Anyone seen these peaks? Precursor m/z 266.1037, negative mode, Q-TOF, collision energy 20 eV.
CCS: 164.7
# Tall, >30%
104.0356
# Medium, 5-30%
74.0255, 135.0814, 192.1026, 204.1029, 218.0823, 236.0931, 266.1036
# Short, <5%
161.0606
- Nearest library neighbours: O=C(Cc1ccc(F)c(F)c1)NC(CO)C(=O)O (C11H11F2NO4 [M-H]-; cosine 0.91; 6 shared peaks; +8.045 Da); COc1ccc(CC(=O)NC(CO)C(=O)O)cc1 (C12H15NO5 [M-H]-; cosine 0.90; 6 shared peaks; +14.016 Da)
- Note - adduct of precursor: [M-H]-
- Formula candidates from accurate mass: C13H17NO5 (+1.1 ppm), C14H21NS2 (-2.1 ppm), C10H18FNO6 (-3.1 ppm), C14H13N5O (-3.9 ppm), C11H14FN5O2 (-8.1 ppm); 12 CHNOPSFCl formulas within 10 ppm
- Chemical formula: C13H17NO5
- Parent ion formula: C13H16NO5-
- Peak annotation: 236.0931 C12H14NO4-, 204.1029 C12H14NO2-, 135.0814 C9H11O-, 104.0356 C3H6NO3-, 74.0255 C2H4NO2-
- Losses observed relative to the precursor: CH2O (formaldehyde) to 236.0931
- rdbe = 6
- Suggested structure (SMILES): COc1cc(CC(=O)NC(CO)C(=O)O)ccc1C
